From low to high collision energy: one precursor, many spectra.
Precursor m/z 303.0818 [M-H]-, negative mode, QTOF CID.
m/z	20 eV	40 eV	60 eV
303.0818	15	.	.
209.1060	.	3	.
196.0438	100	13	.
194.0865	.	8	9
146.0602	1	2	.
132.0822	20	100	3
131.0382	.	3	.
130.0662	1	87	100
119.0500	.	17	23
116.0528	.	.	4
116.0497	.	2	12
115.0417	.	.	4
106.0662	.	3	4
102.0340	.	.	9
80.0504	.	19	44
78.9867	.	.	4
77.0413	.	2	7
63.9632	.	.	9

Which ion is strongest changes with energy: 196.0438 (C9H10NO2S-) at the low end, 130.0662 (C9H8N-) at the high end.
FORMULA	C15H16N2O3S
SMILES	Cc1[nH]ccc1C(=O)N(C)C1CS(=O)(=O)c2ccccc21
